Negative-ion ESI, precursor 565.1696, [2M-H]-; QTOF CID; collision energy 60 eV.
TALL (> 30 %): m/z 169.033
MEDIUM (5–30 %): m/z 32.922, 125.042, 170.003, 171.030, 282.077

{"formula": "C13H17NO4S", "smiles": "CC(Cc1cccs1)C(=O)N1CCOCC1C(=O)O"}
